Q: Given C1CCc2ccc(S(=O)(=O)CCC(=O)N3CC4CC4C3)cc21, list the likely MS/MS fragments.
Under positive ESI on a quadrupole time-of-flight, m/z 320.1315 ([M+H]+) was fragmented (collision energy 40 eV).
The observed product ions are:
84.0446 3
84.0816 20
116.0626 8
137.0430 7
138.0921 41
147.0271 3
165.0377 100
